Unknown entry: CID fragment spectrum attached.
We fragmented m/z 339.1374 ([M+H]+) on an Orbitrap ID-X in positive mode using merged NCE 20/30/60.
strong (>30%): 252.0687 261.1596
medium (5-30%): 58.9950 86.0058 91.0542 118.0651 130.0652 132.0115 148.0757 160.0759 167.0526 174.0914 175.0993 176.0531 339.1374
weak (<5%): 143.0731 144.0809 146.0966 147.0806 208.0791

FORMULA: C16H22N2O4S
SMILES: COc1ccc(C2NC(C(=O)O)CS2)cc1CN1CCOCC1
